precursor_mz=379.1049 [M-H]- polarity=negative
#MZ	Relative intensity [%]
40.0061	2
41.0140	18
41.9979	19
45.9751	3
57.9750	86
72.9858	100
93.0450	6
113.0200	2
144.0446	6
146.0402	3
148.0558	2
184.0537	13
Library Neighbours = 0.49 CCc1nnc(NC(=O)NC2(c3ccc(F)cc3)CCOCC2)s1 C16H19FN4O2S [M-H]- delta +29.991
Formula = C17H18F2N4O2S
Precursor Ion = C17H17F2N4O2S-
Fragments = 41.9979 CNO-, 41.0140 CHN2-
Smiles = O=C(Nc1nnc(C2CCOCC2)s1)NC1CC1c1c(F)cccc1F
Instrument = Orbitrap ID-X
Collision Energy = 60% (normalized)
